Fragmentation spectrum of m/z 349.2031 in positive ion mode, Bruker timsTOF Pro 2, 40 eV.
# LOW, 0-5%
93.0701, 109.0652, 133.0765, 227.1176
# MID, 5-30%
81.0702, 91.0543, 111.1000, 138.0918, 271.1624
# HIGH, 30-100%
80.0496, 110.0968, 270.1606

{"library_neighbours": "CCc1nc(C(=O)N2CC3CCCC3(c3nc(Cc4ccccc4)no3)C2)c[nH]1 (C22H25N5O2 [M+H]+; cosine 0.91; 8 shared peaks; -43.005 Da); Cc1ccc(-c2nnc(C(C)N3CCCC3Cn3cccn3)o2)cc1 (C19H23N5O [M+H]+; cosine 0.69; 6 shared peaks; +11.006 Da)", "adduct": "[M+H]+", "candidate_formulas": "C10H27ClF2N8O (-1.8 ppm), C21H24N4O (+2.3 ppm), C13H28F4N4S (-3.6 ppm); 33 CHNOPSFCl formulas within 10 ppm", "formula": "C21H24N4O", "smiles": "c1ccc(Cc2noc(C34CCCC3CN(Cc3cc[nH]c3)C4)n2)cc1", "name": "5-[(3aS,6aS)-2-[(1H-pyrrol-3-yl)methyl]-octahydrocyclopenta[c]pyrrol-3a-yl]-3-benzyl-1,2,4-oxadiazole"}
